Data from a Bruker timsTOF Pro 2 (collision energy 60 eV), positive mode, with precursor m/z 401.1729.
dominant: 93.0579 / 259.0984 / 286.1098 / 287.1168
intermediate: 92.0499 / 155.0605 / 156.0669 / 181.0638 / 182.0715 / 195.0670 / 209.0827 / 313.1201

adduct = [M+H]+
formula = C22H20N6O2
groups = amide; pyridine; pyrazole
smiles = c1ncccc1-c1cc(C(=O)NOCC2CC2)c2cnn(Cc3cccnc3)c2n1
